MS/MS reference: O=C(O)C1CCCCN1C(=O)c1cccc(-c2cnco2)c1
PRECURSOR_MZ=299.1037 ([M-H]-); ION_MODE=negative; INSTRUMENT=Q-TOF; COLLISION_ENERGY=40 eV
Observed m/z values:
110.062; 17 C6H8NO-,
116.051; 11 C8H6N-,
144.046; 100 C9H6NO-,
158.061; 60 C10H8NO-,
198.093; 57 C13H12NO-,
200.106; 8 C13H14NO-,
210.092; 6,
225.103; 60 C14H13N2O-,
227.119; 40 C14H15N2O-,
228.103; 47 C14H14NO2-,
253.098; 32 C15H13N2O2-,
255.113; 19 C15H15N2O2-
Ion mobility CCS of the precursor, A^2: 171.9
